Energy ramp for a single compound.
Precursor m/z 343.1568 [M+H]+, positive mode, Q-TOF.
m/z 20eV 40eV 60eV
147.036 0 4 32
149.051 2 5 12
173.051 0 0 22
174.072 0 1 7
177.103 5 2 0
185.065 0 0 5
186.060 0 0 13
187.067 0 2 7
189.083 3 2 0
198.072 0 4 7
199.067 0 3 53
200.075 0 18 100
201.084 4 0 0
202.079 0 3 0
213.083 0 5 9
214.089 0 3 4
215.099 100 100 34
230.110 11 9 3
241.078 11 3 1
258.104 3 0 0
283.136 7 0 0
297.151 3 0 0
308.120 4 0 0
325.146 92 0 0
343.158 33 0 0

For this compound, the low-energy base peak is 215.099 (C13H12FN2+) and the high-energy base peak is 200.075 (C12H9FN2+).
1. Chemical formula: C18H19FN4O2
2. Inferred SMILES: N#Cc1c(F)cccc1N1CCCC(O)(Cc2nc(C3CC3)no2)C1
3. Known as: 2-{3-[(3-cyclopropyl-1,2,4-oxadiazol-5-yl)methyl]-3-hydroxypiperidin-1-yl}-6-fluorobenzonitrile
